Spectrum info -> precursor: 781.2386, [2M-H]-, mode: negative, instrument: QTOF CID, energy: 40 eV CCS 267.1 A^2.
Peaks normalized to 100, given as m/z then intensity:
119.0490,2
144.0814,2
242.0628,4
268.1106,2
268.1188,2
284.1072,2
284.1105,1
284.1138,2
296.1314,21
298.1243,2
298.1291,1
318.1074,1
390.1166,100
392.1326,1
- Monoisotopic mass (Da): 391.1231
- Best-fit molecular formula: C20H19F2NO5
- Structure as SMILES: O=C(O)C1CCC(c2ccccc2)N1C(=O)c1ccc(OC)c(OC(F)F)c1
